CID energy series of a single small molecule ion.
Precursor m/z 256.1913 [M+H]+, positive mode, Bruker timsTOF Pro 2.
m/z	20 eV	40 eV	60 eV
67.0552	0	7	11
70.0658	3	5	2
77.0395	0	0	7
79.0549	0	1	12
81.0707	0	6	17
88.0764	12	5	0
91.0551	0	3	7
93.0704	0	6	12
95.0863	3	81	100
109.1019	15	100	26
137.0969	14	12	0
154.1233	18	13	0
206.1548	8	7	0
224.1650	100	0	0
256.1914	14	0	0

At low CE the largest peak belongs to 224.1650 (C13H22NO2+); by high CE, 95.0863 (C7H11+) is largest.
1. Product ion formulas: 224.1650 C13H22NO2+, 154.1233 C9H16NO+, 137.0969 C9H13O+, 109.1019 C8H13+, 95.0863 C7H11+, 93.0704 C7H9+, 88.0764 C4H10NO+, 81.0707 C6H9+
2. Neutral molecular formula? C14H25NO3
3. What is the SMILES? COC(C)(CO)CNC(=O)CC1CC2CCC1C2
